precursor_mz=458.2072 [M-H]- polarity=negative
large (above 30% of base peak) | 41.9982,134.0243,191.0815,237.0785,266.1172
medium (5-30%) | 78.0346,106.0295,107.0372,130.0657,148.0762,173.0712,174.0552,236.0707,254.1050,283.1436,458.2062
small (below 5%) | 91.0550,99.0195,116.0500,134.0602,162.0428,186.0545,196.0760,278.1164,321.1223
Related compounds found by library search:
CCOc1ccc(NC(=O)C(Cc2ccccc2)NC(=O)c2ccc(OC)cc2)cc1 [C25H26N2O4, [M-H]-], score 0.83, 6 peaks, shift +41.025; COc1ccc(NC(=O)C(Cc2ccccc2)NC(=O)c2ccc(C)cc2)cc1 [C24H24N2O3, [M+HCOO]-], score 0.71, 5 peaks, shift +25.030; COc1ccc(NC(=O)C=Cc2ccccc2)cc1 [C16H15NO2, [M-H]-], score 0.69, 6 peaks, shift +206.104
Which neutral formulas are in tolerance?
C21H40Cl2FNO2S (+0.9 ppm), C16H31F2N5O8 (+0.9 ppm), C19H30F5N3O4 (-2.6 ppm), C27H29N3O4 (-2.9 ppm), C15H35ClFN9S2 (+3.3 ppm); 74 CHNOPSFCl formulas within 5 ppm
Best-fit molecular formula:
C27H29N3O4
Assign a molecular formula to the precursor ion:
C27H28N3O4-
Precursor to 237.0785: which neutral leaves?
C12H17N2O2
Key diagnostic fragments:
41.9982 = cyanate
In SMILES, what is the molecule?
c1cc(C)ccc1C(=O)NCC(=O)NC(Cc1ccccc1)C(=O)Nc1ccc(OCC)cc1
Which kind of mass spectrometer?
Orbitrap ID-X, MSn scans merged into one pseudo-MS2
Collision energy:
merged NCE 20/30/40/60
